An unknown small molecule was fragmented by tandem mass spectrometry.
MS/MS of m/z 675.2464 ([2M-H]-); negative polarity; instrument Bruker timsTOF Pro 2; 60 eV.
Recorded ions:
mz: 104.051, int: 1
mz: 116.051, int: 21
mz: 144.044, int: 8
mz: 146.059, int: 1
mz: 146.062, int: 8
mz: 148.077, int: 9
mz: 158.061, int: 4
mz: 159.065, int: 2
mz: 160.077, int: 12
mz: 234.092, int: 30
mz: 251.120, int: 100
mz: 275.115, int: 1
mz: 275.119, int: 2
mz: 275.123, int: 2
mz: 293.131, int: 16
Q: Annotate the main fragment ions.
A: 293.131 C18H17N2O2-; 251.120 C16H15N2O-; 234.092 C16H12NO-; 160.077 C10H10NO-; 116.051 C8H6N-
Q: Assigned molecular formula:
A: C19H18N2O4
Q: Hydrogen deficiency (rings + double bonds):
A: 12
Q: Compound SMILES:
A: C(=O)(O)C(NC(=O)C1Cc2ccccc2N1C(C)=O)c1ccccc1
